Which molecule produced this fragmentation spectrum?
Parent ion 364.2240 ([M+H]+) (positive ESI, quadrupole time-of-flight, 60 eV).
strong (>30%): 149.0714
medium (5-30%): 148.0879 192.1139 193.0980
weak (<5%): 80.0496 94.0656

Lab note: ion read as [M+H]+, so M = 364.2240 - 1.0073 = 363.2167 Da.
Elemental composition C19H29N3O4 (+2.5 ppm, RDBE 7), picked from 30 formulas within 10 ppm.
The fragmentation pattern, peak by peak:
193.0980 C10H13N2O2+, loss of C9H17NO2
192.1139 C10H14N3O+, loss of C9H16O3
149.0714 C8H9N2O+, loss of C11H21NO3
148.0879 C8H10N3+, loss of C11H20O4
80.0496 C5H6N+, loss of C14H24N2O4
Bond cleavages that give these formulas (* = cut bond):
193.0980 *C(=O)c1nn(C)c2c1CC(C)OC2C
Compound: C1CC(CN(C(=O)c2nn(C)c3c2CC(C)OC3C)C2COC2)CCO1; Formula: C19H29N3O4
